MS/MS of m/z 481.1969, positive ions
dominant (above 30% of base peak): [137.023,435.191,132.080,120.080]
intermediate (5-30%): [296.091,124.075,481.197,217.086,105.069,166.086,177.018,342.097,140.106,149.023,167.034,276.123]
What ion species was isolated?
[M+H]+
Anyone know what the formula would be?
C26H28N2O7
List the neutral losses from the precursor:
CH2O2 (formic acid (or H2O + CO)) to 435.191
Compound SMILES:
O=C(C)N1CCC2(CC1)CC(=O)c1ccc(OCC(=O)NC(Cc3ccccc3)C(=O)O)cc1O2
Which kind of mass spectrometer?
Orbitrap ID-X
Which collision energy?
merged NCE 20/30/60
